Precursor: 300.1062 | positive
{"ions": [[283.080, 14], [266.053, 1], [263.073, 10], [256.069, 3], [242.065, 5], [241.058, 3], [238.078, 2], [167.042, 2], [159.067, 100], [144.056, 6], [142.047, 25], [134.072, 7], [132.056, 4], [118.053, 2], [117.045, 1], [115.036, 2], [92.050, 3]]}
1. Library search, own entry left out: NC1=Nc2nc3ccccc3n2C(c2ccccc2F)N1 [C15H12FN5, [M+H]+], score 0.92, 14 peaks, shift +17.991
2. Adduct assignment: [M+H]+
3. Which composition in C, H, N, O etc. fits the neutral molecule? C15H11F2N5
4. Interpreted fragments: 283.080 C15H9F2N4+; 159.067 C8H7N4+; 142.047 C7H6F2N+
5. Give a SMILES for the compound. NC1=Nc2nc3ccccc3n2C(c2ccc(F)cc2F)N1
6. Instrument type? Bruker timsTOF Pro 2
7. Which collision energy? 40 eV
8. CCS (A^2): 161.4
